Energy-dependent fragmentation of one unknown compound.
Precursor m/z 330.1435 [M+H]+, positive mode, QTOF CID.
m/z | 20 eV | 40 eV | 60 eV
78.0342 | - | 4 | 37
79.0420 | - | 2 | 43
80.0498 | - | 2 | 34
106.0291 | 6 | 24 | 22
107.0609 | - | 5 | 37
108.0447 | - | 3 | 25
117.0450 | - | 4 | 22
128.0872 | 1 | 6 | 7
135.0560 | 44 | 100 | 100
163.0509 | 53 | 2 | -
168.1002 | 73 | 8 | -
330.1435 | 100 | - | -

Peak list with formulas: 168.1002 C7H13F3N+; 163.0509 C8H7N2O2+; 117.0450 C7H5N2+; 108.0447 C6H6NO+; 107.0609 C6H7N2+; 106.0291 C6H4NO+; 80.0498 C5H6N+; 79.0420 C5H5N+. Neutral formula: C15H18F3N3O2. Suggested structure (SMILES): CC1(C)C(C(F)(F)F)CCN1C(=O)CNC(=O)c1cccnc1.
